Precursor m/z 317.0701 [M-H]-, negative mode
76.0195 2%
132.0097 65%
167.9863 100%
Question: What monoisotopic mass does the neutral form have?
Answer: 318.0771
Question: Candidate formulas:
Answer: C11H12F2N4O5 (-0.6 ppm), C16H15ClN2O3 (+0.8 ppm), C13H22Cl2F2S (-4.3 ppm), C9H18O12 (-7.7 ppm), C11H11N8O2P (+9.8 ppm); 76 CHNOPSFCl formulas within 10 ppm
Question: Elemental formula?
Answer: C16H15ClN2O3
Question: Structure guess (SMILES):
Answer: COc1ccc(Cl)cc1NC(=O)c1cccc(NC(C)=O)c1
Question: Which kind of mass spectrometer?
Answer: Bruker timsTOF Pro 2
Question: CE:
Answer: 60 eV
Question: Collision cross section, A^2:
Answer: 177.2
